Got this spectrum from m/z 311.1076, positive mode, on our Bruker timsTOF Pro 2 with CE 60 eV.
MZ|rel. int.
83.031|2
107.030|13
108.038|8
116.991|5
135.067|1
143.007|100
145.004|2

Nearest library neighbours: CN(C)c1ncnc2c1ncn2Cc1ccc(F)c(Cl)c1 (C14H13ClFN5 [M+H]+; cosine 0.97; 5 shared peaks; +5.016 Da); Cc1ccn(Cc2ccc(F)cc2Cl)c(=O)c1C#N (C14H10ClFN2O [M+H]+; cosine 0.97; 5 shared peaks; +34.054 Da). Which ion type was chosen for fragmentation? [M+H]+. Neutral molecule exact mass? 310.0997. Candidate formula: C14H16ClFN4O. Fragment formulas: 143.007 C7H5ClF+, 108.038 C7H5F+, 107.030 C7H4F+. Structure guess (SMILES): Clc1cc(F)ccc1CN1CC(OC)CC1c1ncn[nH]1. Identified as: 5-[(2S,4R)-1-[(2-chloro-4-fluorophenyl)methyl]-4-methoxypyrrolidin-2-yl]-1H-1,2,4-triazole.
